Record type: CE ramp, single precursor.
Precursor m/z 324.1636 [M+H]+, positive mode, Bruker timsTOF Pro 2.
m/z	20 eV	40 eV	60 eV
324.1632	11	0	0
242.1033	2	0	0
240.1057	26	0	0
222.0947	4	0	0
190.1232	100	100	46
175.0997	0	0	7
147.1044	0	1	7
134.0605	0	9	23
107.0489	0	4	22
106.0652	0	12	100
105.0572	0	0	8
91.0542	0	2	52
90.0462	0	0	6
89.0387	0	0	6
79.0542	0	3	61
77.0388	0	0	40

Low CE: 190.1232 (C12H16NO+) most intense. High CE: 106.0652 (C7H8N+) most intense.
1. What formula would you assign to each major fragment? 240.1057 C12H18NO2S+; 190.1232 C12H16NO+; 134.0605 C8H8NO+; 106.0652 C7H8N+; 91.0542 C7H7+; 79.0542 C6H7+; 77.0388 C6H5+
2. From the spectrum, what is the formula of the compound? C17H25NO3S
3. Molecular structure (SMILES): CC(C)(C)C(=O)Nc1cccc(CS(=O)C2CCOCC2)c1
